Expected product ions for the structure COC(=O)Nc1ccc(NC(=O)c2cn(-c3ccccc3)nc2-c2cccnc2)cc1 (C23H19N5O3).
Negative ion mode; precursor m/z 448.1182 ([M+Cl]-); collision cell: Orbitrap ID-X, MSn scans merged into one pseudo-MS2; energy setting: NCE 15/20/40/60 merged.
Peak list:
DOMINANT [>30%]: 159.019, 412.142
INTERMEDIATE [5-30%]: 116.050, 191.046, 220.088
